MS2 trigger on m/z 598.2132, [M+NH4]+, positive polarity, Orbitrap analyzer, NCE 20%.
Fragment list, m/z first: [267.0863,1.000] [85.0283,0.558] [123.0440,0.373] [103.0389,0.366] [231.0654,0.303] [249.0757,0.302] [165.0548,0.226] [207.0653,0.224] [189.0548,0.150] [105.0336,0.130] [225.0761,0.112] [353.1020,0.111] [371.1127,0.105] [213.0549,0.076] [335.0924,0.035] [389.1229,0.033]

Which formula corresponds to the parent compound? C27H32O14. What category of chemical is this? Organic oxygen compounds > Organooxygen compounds > Carbohydrates and carbohydrate conjugates. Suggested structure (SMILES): O=C(OCC1OC(Oc2ccc(O)cc2COC(=O)C2(O)C(O)CCC(O)C2O)C(O)C(O)C1O)c1ccccc1.
